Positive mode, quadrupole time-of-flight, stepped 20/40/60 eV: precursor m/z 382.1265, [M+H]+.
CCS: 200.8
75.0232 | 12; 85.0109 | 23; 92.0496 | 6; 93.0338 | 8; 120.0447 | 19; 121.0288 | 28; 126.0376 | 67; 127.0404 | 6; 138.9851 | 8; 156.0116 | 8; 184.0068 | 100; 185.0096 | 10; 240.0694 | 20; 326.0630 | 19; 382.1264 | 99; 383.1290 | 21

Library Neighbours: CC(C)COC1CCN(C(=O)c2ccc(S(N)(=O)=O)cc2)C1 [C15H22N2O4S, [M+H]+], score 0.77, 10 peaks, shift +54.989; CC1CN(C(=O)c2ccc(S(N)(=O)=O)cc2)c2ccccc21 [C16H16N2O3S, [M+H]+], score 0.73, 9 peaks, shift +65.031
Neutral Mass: 381.1181
Candidate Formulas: C10H21ClN9O3P (-0.3 ppm), C17H23N3O3S2 (+3.0 ppm), C10H26ClFN5O3PS (+6.7 ppm), C13H23ClF3NO6 (+6.9 ppm), C15H25Cl2N3O4 (-7.8 ppm); 120 CHNOPSFCl formulas within 10 ppm
Formula: C17H23N3O3S2
Groups: amide; sulfonamide; benzene ring; thiazole
Smiles: O=S(=O)(NC(C)(C)C)c1ccc(C(=O)NCCc2csc(C)n2)cc1
